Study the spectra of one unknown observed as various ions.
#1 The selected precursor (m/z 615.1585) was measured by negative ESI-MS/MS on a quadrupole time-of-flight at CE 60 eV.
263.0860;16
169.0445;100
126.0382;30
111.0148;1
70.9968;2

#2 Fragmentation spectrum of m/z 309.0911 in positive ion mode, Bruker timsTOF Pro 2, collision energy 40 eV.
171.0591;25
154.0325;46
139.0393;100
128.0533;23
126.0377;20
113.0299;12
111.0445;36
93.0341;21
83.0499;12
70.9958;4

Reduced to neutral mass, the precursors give 308.0829 from 615.1585 as [2M-H]-, 308.0838 from 309.0911 as [M+H]+.
Q: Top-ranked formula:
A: C14H16N2O4S
Q: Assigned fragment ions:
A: from the [M+H]+ precursor, 171.0591 C7H11N2OS+; 154.0325 C7H8NOS+; 139.0393 C7H7O3+; 128.0533 C6H10NS+; 111.0445 C6H7O2+
Q: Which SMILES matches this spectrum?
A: OC(=O)c1oc(CNC(=O)c2sc(CC)nc2C)cc1C
